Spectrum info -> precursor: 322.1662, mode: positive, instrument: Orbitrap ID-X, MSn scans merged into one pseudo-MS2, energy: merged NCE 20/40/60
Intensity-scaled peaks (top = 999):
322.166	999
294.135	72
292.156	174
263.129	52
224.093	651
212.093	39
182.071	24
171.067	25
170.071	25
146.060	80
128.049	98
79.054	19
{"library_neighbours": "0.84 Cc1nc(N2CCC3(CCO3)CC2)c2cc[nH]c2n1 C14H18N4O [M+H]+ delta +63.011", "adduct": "[M+H]+", "candidate_formulas": "C18H19N5O (-0.1 ppm), C10H23N7O3S (+1.9 ppm), C17H23NO5 (+4.1 ppm); 13 CHNOPSFCl formulas within 5 ppm", "formula": "C18H19N5O", "neutral_losses": "C2H4 (ethylene) to 294.135, CH2O (formaldehyde) to 292.156", "groups": "benzene ring, piperidine, pyrimidine", "smiles": "c1ccc(-c2cc(N3CCC4(CCO4)CC3)n3ncnc3n2)cc1"}
